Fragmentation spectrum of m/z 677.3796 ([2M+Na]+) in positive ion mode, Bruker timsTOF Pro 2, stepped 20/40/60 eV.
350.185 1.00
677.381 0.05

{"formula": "C19H25N3O2", "fragments": "350.185 C19H25N3NaO2+"}
